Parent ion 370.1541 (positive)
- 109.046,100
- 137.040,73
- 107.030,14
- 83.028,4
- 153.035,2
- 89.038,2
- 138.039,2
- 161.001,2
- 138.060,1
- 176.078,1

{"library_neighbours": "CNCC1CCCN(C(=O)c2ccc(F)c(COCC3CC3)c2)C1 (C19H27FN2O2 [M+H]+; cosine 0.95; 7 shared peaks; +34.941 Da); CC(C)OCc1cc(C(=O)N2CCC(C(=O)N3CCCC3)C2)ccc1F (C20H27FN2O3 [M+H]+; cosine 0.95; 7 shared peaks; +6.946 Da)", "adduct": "[M+Na]+", "candidate_formulas": "C18H22FN3O3 (+1.0 ppm), C15H29ClF3NS (-3.6 ppm), C14H18FN9O (+8.8 ppm); 48 CHNOPSFCl formulas within 10 ppm", "formula": "C18H22FN3O3", "fragments": "137.040 C8H6FO+, 109.046 C7H6F+, 107.030 C7H4F+", "smiles": "O=C(c1ccc(F)c(COC(C)C)c1)N1CCCC1c1noc(C)n1", "instrument": "Bruker timsTOF Pro 2", "collision_energy": "60 eV", "ccs": "196.4"}
